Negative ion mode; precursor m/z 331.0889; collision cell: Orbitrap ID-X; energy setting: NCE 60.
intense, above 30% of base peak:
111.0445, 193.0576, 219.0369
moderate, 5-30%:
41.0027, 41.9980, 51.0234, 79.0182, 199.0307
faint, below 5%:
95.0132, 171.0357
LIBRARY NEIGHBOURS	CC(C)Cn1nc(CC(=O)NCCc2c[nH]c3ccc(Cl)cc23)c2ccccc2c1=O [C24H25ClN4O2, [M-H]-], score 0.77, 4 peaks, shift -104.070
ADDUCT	[M-H]-
NEUTRAL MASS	332.0972
FORMULA	C17H14F2N2O3
FRAGMENTS	193.0576 C10H7F2N2-; 111.0445 C6H7O2-; 79.0182 C5H3O-; 51.0234 C4H3-; 41.9980 CNO-
SMILES	COCc1ccc(C(=O)Nc2cc(C)nc3c(F)cc(F)cc23)o1
NAME	N-(6,8-difluoro-2-methylquinolin-4-yl)-5-(methoxymethyl)furan-2-carboxamide
